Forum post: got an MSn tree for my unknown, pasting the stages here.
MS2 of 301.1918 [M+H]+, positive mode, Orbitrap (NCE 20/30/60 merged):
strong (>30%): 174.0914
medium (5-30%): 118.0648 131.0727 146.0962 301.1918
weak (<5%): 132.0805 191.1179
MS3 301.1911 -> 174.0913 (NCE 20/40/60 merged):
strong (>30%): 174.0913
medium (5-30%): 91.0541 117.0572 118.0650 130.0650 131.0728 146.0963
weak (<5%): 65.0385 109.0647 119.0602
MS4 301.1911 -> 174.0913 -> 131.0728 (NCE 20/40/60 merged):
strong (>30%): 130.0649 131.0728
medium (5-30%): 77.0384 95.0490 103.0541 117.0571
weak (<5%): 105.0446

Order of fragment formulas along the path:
C18H25N2O2+ -(C7H13NO)-> C11H12NO+ -(C2H3O)-> C9H9N+
1. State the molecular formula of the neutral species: C18H24N2O2
2. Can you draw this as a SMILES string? Cc1ccc(N2CC(NC(=O)C3CCCCC3)CC2=O)cc1
